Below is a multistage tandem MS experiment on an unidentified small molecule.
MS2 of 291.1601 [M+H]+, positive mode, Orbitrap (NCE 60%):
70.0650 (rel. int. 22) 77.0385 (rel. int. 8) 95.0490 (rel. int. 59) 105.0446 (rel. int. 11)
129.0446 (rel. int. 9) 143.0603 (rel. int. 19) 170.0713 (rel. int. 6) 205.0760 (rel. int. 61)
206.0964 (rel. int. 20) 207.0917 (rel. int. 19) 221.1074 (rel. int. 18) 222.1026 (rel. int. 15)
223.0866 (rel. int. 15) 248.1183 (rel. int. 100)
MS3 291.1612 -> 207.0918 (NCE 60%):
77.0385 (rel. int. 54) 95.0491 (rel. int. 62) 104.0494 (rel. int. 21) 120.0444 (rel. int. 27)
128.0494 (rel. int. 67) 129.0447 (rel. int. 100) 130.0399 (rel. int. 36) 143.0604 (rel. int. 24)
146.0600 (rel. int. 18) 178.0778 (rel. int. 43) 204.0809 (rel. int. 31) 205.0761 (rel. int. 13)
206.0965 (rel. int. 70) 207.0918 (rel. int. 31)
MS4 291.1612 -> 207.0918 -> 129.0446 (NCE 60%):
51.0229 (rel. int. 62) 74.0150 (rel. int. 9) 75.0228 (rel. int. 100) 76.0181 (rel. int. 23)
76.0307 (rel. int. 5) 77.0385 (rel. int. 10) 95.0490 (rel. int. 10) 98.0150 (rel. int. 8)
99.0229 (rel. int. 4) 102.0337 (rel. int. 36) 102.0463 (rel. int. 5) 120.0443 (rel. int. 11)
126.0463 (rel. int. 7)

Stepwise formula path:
C18H19N4+ -(C4H8N2)-> C14H11N2+ -(C6H6)-> C8H5N2+
FORMULA: C18H18N4
NAME: 4-phenyl-2-(piperazin-1-yl)quinazoline
SMILES: c1ccc(-c2nc(N3CCNCC3)nc3ccccc23)cc1
